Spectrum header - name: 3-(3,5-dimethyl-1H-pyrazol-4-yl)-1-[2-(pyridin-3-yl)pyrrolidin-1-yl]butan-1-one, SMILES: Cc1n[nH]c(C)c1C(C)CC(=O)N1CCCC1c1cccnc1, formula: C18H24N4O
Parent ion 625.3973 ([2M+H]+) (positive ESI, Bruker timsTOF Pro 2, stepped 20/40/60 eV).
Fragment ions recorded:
313.203:100[C18H25N4O+] 261.171:11 191.117:3[C11H15N2O+] 182.129:13[C9H16N3O+] 149.108:6[C9H13N2+] 123.092:12[C7H11N2+] 80.050:2[C5H6N+]
Ion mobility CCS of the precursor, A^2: 244.5
